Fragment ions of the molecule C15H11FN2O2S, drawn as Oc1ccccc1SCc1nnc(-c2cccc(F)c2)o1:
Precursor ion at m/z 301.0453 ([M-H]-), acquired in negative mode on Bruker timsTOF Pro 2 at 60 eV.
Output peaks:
m/z	Relative intensity	annotation
123.9995	1.00
96.0041	0.22	C5H4S-
108.0045	0.04	C6H4S-
95.0307	0.03	C6H4F-
